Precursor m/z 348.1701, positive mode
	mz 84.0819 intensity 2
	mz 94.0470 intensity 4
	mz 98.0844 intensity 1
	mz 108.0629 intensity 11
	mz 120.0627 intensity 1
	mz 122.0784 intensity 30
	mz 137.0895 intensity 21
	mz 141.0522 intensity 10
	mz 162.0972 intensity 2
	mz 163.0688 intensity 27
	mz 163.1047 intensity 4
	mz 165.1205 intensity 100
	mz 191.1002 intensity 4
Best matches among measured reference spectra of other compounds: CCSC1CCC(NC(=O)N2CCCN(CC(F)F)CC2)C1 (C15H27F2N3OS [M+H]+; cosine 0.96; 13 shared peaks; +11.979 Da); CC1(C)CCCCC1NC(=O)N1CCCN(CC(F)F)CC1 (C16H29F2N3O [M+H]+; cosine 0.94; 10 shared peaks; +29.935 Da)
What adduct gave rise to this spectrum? [M+H]+
Chemical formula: C16H21F4N3O
Major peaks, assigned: 165.1205 C7H15F2N2+, 163.0688 C6H9F2N2O+, 122.0784 C5H10F2N+
Detected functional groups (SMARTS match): tertiary amine, urea, benzene ring, aryl fluoride
Structure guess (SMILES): CC(NC(=O)N1CCCN(CC(F)F)CC1)c1cccc(F)c1F
Name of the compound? 4-(2,2-difluoroethyl)-N-[1-(2,3-difluorophenyl)ethyl]-1,4-diazepane-1-carboxamide
MS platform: Bruker timsTOF Pro 2
Collision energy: 40 eV
CCS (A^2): 172.0
